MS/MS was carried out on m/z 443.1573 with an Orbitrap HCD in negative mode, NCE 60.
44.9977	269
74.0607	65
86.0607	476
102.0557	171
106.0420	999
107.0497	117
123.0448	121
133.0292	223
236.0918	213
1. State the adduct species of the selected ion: [M+HCOO]-
2. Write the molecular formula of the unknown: C20H22N4O5
3. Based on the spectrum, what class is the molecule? Depsides and depsidones
4. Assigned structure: CN(C)C(=O)COC(=O)Cc1ccc(OC(=O)c2ccc(N=C(N)N)cc2)cc1
5. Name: Camostat Mesilate
